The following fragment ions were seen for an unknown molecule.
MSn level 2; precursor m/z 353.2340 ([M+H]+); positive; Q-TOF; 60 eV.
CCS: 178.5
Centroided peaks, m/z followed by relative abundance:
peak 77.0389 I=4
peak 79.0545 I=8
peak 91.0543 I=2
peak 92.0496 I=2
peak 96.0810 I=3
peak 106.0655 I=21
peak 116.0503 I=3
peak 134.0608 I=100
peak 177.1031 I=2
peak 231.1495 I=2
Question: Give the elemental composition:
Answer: C21H28N4O
Question: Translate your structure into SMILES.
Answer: CN(Cc1ccccn1)C1CCCN(Cc2cccc(C(N)=O)c2)CC1
